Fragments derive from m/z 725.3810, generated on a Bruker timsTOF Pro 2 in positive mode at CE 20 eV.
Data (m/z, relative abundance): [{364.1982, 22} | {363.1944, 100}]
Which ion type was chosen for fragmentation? [2M+H]+
Neutral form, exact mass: 362.1867
Molecular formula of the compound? C17H23FN6O2
